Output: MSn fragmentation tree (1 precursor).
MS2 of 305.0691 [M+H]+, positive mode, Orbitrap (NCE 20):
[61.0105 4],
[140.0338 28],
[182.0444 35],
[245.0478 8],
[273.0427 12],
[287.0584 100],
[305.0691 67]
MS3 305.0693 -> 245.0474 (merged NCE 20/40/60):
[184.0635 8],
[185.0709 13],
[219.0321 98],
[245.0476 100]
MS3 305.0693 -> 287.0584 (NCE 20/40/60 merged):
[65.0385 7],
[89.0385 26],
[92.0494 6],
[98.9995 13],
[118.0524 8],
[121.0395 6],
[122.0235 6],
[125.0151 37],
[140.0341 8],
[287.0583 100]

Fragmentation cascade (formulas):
C15H14ClN2O3+ -(C2H4O2)-> C13H10ClN2O+
C15H14ClN2O3+ -(H2O)-> C15H12ClN2O2+
Q: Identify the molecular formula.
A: C15H13ClN2O3
Q: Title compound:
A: methyl 6-[(3-chloro-4-methylphenyl)carbamoyl]pyridine-2-carboxylate
Q: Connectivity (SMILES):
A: COC(=O)c1cccc(C(=O)Nc2ccc(C)c(Cl)c2)n1
